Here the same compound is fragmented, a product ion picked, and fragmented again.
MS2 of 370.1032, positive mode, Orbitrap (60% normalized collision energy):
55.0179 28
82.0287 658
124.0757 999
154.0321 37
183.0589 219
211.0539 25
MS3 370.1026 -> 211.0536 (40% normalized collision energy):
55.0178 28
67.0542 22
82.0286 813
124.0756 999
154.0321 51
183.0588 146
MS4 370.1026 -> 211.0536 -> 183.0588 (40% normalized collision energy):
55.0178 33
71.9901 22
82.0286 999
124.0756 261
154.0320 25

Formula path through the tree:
C16H18F2N3O3S+ -(C7H7F2NO)-> C9H11N2O2S+ -(CO)-> C8H11N2OS+
1. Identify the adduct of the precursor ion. [M+H]+
2. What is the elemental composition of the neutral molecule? C16H17F2N3O3S
3. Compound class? Anilides
4. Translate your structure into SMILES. CCCc1cc(=O)[nH]c(SCC(=O)Nc2ccc(OC(F)F)cc2)n1
5. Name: MMP-9-IN-1
